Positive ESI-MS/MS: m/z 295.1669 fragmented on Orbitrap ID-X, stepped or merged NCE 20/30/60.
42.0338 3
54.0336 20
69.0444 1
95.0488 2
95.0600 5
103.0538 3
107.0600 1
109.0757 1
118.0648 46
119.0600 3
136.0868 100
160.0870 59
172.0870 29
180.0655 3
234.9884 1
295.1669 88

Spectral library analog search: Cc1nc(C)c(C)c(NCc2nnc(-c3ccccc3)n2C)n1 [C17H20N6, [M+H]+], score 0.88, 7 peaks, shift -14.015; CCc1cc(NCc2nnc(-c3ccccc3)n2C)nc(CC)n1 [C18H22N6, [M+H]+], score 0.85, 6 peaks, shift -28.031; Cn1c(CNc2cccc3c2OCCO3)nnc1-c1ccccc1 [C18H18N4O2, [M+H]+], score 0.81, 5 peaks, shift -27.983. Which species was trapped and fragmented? [M+H]+. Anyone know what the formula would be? C16H18N6. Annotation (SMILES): Cc1cc(NCc2nnc(-c3ccccc3)n2C)nc(C)n1.
